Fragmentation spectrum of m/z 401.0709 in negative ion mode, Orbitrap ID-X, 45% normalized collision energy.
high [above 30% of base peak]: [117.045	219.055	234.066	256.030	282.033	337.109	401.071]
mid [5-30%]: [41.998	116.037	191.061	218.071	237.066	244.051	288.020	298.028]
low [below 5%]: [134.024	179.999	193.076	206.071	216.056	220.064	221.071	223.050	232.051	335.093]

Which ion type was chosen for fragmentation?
[M-H]-
Neutral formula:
C21H14N4O3S
Predicted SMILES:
N#Cc1ccc(NS(=O)(=O)c2cccc(-c3nc(-c4ccccc4)no3)c2)cc1
Annotated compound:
N-(4-CYANOPHENYL)-3-(3-PHENYL-1,2,4-OXADIAZOL-5-YL)BENZENE-1-SULFONAMIDE
